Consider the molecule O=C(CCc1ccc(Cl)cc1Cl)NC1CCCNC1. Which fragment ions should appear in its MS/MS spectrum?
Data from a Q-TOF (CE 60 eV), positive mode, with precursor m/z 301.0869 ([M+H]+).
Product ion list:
tall (30-100%): m/z 84.082 [C5H10N+], 102.047 [C8H6+], 158.978 [C7H5Cl2+]
medium (5-30%): m/z 82.066 [C5H8N+], 101.039 [C8H5+], 123.001 [C7H4Cl+], 137.016 [C8H6Cl+], 138.024 [C8H7Cl+], 172.993 [C8H7Cl2+]
short (0-5%): m/z 72.985, 99.000, 124.008 [C7H5Cl+]
Collision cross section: 166.7
